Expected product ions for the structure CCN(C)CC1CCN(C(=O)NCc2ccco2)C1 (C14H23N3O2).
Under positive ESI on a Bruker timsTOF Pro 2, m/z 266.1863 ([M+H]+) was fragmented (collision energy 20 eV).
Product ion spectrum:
strong (>30%): 266.187 [C14H24N3O2+] 223.181 169.134 [C9H17N2O+] 81.034 [C5H5O+]
medium (5-30%): 207.114 [C11H15N2O2+] 198.161 [C10H20N3O+] 143.154 [C8H19N2+] 72.081 [C4H10N+]
Collision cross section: 156.1
